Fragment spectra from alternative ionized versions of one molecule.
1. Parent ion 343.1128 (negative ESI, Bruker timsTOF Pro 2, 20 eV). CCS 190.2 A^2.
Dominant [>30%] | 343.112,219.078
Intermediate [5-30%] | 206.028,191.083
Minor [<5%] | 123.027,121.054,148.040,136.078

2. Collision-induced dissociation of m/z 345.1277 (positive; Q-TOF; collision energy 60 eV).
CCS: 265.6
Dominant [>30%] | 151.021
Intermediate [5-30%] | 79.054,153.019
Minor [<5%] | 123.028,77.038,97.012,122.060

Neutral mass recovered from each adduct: 344.1201 from 343.1128 as [M-H]-; 344.1204 from 345.1277 as [M+H]+.
1. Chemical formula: C18H20N2O3S
2. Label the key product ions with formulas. from the [M-H]- precursor, 219.078 C11H11N2O3-; 206.028 C10H8NO2S-; 191.083 C10H11N2O2-; 123.027 C7H7S-
3. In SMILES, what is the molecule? COc1ccc(C)cc1NC(=O)CNC(=O)c1cc2c(s1)CCC2
